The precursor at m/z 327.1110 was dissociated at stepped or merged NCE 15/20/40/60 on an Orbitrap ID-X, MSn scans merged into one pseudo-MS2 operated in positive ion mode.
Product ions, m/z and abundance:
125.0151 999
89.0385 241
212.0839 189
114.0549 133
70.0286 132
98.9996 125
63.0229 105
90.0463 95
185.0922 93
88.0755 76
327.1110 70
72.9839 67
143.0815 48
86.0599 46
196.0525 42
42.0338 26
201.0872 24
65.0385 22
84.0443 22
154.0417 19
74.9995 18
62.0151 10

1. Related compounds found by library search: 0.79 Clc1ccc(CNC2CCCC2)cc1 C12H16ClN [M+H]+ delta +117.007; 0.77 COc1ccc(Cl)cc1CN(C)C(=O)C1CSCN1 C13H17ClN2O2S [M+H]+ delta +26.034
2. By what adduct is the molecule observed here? [M+H]+
3. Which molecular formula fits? C15H19ClN2O4
4. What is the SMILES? O=C(O)CCN(Cc1ccc(Cl)cc1)C(=O)N1CCOCC1
